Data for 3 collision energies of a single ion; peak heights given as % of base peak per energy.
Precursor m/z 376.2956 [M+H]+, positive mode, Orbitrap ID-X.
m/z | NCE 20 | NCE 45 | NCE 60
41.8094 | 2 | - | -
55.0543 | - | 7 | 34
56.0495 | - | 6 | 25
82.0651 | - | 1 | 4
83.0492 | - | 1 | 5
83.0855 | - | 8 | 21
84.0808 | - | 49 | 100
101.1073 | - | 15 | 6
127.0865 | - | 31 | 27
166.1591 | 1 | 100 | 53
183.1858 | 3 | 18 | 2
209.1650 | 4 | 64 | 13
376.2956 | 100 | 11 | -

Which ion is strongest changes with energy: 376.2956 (C22H38N3O2+) at the low end, 84.0808 (C5H10N+) at the high end.
1. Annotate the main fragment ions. 209.1650 C12H21N2O+; 183.1858 C11H23N2+; 166.1591 C11H20N+; 127.0865 C6H11N2O+; 101.1073 C5H13N2+; 84.0808 C5H10N+; 83.0855 C6H11+; 56.0495 C3H6N+
2. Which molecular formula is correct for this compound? C22H37N3O2
3. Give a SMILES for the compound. O=C(NC1CCN(C2CCCCC2)CC1)NC1C2CCOC2C12CCCC2
